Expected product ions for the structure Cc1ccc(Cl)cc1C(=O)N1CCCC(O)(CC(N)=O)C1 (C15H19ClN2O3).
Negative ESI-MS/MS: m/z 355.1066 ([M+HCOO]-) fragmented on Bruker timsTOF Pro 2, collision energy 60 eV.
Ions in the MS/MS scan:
pic 96.0442 intensité 999 C5H6NO-
pic 126.0190 intensité 418 C5H4NO3-
pic 159.0455 intensité 362
pic 214.0890 intensité 285 C13H12NO2-
pic 150.9944 intensité 243 C8H4ClO-
pic 167.0267 intensité 97 C9H8ClO-
pic 125.0150 intensité 66
Collision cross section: 177.9
